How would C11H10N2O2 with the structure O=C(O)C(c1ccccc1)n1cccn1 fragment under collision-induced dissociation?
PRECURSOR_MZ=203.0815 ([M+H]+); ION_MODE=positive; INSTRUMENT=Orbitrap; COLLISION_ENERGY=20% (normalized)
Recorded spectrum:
++, 5-30%	203.0814 [C11H11N2O2+] / 157.0758 [C10H9N2+] / 107.0489 [C7H7O+] / 79.0540 [C6H7+]
+++, above 30% of base peak	135.0438 [C8H7O2+] / 69.0445 [C3H5N2+]
